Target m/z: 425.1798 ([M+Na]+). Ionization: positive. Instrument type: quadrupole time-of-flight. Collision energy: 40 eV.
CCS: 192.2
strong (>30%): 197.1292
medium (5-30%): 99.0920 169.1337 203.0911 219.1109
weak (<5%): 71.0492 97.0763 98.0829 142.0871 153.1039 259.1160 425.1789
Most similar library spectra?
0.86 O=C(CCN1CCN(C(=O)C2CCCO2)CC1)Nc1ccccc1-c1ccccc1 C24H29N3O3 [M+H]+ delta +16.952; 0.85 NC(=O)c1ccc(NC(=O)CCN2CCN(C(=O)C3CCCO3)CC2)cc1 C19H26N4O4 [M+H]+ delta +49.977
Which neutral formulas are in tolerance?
C11H28F2N10S2 (-0.5 ppm), C20H26N4O5 (+0.6 ppm), C13H31FN6O3S2 (+5.6 ppm), C17H30N4O5S (-7.7 ppm); 102 CHNOPSFCl formulas within 10 ppm
Formula:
C20H26N4O5
In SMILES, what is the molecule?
COc1ccc(OCc2noc(CN3CCN(C(=O)C4CCCO4)CC3)n2)cc1
